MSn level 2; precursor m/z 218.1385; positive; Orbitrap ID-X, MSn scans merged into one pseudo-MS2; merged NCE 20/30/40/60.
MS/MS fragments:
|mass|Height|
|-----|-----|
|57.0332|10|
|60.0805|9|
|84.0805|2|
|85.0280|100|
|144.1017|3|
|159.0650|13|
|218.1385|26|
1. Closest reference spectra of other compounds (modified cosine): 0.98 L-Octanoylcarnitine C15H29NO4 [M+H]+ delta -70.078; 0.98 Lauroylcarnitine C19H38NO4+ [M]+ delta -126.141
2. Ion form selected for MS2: [M]+
3. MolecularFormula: C10H20NO4+
4. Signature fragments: 85.0280 = acylcarnitine marker; 60.0805 = protonated trimethylamine
5. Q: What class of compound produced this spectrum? Fatty Acyls / Fatty acid esters
6. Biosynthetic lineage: Fatty acids; Fatty esters
7. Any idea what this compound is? Propionyl-L-Carnitine
8. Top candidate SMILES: C(=O)(O)CC(C[N+](C)(C)C)OC(=O)CC
